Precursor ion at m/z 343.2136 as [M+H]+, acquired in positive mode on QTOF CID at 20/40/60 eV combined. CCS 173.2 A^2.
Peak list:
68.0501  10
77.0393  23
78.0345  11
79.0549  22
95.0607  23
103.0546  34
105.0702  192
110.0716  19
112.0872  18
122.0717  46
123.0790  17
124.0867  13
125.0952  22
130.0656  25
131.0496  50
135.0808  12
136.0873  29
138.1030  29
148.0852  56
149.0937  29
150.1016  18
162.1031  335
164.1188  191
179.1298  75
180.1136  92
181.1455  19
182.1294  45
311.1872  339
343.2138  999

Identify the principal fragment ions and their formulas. 311.1872 C18H23N4O+, 179.1298 C9H15N4+, 164.1188 C9H14N3+, 162.1031 C9H12N3+, 131.0496 C9H7O+, 122.0717 C6H8N3+, 105.0702 C8H9+, 103.0546 C8H7+
Assignment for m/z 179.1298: C9H15N4+
Which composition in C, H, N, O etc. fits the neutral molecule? C19H26N4O2
Which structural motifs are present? amide; methoxy; benzene ring
What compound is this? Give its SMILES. COCc1cccc(CC(=O)NC2CCc3nc(C(C)C)nn3C2)c1
